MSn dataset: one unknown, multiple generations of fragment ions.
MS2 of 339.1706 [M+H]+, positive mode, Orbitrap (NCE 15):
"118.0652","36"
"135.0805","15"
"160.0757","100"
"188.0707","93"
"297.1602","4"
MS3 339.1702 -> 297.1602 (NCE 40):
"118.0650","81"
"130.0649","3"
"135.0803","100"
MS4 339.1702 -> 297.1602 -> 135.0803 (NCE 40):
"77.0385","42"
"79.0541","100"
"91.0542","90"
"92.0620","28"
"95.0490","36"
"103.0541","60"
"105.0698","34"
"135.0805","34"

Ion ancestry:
C20H23N2O3+ -(C2H2O)-> C18H21N2O2+ -(C9H10N2O)-> C9H11O+
FORMULA: C20H22N2O3
SMILES: COc1cc(C)cc(CNC(=O)C2Cc3ccccc3N2C(C)=O)c1
NAME: (2S)-1-acetyl-N-[(3-methoxy-5-methylphenyl)methyl]-2,3-dihydro-1H-indole-2-carboxamide
